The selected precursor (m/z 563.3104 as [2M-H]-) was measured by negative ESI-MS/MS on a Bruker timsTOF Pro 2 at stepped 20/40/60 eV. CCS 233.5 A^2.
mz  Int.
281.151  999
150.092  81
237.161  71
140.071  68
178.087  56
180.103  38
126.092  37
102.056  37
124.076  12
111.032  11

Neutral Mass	282.1580
Formula	C14H22N2O4
Name	2-[1-(1-cyclopentyl-5-oxopyrrolidin-3-yl)-N-ethylformamido]acetic acid
Smiles	CCN(CC(=O)O)C(=O)C1CC(=O)N(C2CCCC2)C1
